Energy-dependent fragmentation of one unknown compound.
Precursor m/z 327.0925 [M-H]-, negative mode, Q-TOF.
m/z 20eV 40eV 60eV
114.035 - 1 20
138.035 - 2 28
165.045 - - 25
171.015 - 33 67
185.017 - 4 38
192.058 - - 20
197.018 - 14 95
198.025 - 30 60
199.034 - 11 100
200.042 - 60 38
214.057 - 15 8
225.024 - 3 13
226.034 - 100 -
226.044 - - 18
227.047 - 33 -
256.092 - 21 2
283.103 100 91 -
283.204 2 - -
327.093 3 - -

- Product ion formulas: 283.103 C15H15N4S-; 225.024 C11H5N4S-; 192.058 C12H6N3-
- Assigned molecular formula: C16H16N4O2S
- Assigned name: 1-(butan-2-yl)-6-[2-(1,3-thiazol-5-yl)ethenyl]-1H-pyrazolo[3,4-b]pyridine-4-carboxylic acid
- Assigned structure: CCC(C)n1ncc2c(C(=O)O)cc(C=Cc3cncs3)nc21
